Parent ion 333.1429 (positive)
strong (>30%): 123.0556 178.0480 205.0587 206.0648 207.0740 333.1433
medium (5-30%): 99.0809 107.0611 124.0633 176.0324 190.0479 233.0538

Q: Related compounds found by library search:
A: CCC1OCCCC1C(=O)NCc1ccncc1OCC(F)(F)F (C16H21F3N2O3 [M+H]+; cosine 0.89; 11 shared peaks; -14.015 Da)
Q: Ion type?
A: [M+H]+
Q: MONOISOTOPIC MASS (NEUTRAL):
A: 332.1348
Q: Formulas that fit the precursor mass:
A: C10H25FN4O3S2 (+1.2 ppm), C11H25ClN2O7 (+1.8 ppm), C15H19F3N2O3 (+2.5 ppm), C10H26ClN4O4P (-7.2 ppm), C13H19ClF2N6 (+8.6 ppm); 63 CHNOPSFCl formulas within 10 ppm
Q: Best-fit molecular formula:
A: C15H19F3N2O3
Q: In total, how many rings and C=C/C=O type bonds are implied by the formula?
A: 6
Q: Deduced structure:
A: CC1OCCCC1C(=O)NCc1ccncc1OCC(F)(F)F
Q: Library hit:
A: (2S,3S)-2-methyl-N-{[3-(2,2,2-trifluoroethoxy)pyridin-4-yl]methyl}oxane-3-carboxamide
Q: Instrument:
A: Bruker timsTOF Pro 2
Q: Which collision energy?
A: 40 eV
Q: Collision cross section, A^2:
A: 177.7
